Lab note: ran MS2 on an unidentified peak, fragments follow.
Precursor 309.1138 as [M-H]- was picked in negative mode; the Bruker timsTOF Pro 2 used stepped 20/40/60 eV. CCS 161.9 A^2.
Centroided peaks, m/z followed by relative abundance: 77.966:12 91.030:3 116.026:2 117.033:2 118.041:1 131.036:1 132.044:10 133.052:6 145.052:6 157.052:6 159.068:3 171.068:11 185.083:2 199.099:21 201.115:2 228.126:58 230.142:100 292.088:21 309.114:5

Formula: C12H18N6O2S
Smiles: NS(=O)(=O)NCC1CCCN(c2ncnc3[nH]ccc23)C1
